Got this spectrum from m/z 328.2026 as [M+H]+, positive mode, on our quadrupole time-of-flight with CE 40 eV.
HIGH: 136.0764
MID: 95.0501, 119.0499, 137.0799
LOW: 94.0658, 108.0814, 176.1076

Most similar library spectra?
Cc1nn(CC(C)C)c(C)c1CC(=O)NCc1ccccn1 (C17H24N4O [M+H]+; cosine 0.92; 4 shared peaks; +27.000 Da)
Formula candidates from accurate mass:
C13H31Cl2N5 (-1.0 ppm), C19H25N3O2 (+2.0 ppm), C11H29N5O4S (+4.0 ppm), C12H30N3O5P (+9.2 ppm); 27 CHNOPSFCl formulas within 10 ppm
Provide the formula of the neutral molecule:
C19H25N3O2
Note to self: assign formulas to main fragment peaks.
176.1076 C11H14NO+; 136.0764 C8H10NO+; 119.0499 C8H7O+; 95.0501 C6H7O+; 94.0658 C6H8N+
Count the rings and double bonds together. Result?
9
Functional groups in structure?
amide, secondary amine, benzene ring
Give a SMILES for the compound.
CCCNC(=O)c1cccc(CNC2CCCc3oc(C)nc32)c1
